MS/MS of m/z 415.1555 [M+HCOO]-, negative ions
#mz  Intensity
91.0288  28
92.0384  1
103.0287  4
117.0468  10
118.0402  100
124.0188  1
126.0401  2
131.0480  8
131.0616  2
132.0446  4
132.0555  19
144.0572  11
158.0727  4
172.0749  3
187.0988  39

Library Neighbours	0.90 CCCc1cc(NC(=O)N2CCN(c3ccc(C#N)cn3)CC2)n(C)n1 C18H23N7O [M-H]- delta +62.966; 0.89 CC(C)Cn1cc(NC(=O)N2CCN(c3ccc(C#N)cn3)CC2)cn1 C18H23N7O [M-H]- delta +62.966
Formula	C18H22N6OS
Precursor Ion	C19H23N6O3S-
Groups	nitrile; urea; pyridine; piperazine; thiazole
Smiles	Cc1cnc(C(C)CNC(=O)N2CCN(c3ccc(C#N)cn3)CC2)s1
Instrument	Bruker timsTOF Pro 2
Collision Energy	60 eV
Ccs	203.8
